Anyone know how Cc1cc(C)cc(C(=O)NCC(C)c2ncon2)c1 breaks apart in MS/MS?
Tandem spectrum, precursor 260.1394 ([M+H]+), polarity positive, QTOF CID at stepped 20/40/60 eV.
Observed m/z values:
strong (>30%): 133.066 105.071
medium (5-30%): 77.039 79.054 103.055
